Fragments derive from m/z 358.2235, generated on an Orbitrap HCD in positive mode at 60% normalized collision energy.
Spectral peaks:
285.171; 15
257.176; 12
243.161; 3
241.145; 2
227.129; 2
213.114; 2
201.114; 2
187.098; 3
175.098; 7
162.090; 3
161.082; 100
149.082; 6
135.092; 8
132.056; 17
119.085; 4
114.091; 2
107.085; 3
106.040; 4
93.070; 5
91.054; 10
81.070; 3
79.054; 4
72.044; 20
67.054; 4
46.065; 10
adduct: [M+H]+
formula: C19H27N5O2
smiles: CCc1nc(C#N)cc(N2CCC(C3CCC(C(=O)N(C)C)O3)CC2)n1
